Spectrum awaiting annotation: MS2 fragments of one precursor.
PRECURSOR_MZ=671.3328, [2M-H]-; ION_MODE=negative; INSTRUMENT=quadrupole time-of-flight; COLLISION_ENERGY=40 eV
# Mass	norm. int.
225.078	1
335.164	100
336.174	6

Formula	C18H20N6O
Name	N-[3-(3-cyclopropyl-1H-1,2,4-triazol-5-yl)phenyl]-1,3,5-trimethyl-1H-pyrazole-4-carboxamide
Smiles	Cc1nn(C)c(C)c1C(=O)Nc1cccc(-c2nc(C3CC3)n[nH]2)c1
